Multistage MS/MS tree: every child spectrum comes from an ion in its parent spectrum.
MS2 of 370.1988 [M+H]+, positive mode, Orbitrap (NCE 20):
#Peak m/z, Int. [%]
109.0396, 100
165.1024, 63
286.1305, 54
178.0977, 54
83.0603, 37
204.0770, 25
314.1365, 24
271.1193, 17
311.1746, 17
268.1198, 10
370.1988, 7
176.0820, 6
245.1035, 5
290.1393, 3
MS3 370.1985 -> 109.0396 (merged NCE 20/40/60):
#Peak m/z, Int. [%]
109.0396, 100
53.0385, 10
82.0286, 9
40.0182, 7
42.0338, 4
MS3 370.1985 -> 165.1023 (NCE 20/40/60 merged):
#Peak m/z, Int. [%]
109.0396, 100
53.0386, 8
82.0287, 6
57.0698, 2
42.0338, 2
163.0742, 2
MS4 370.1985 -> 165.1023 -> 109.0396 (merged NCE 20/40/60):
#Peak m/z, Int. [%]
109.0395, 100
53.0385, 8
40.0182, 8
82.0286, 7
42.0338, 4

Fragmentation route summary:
C18H24N7O2+ -(C13H19N5O)-> C5H5N2O+
C18H24N7O2+ -(C9H11N5O)-> C9H13N2O+ -(C4H8)-> C5H5N2O+
{"formula": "C18H23N7O2", "smiles": "COc1ccc(NC(=O)c2cnn(C(C)(C)C)c2C)cc1-n1nnnc1C"}
